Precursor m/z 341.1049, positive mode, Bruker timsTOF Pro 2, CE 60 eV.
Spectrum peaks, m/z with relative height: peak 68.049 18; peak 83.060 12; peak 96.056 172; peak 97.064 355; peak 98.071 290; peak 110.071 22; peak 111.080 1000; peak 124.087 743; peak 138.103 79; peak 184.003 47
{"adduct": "[M+H]+", "formula": "C15H15F3N4S", "groups": "nitrile, thioether, benzene ring, trifluoromethyl", "smiles": "FC(F)(F)c1cc(SCc2nnc(C)n2CCC)ccc1C#N"}
